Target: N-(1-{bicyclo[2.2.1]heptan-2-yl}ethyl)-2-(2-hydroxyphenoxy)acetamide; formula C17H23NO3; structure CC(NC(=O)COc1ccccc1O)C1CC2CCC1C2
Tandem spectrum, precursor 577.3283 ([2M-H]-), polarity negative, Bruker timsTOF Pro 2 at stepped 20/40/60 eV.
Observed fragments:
108.0216 (106, C6H4O2-), 123.0450 (153, C7H7O2-), 149.0250 (90, C8H5O3-), 150.0324 (33, C8H6O3-), 206.1169 (45, C12H16NO2-), 230.1561 (48, C15H20NO-), 288.1609 (999, C17H22NO3-)
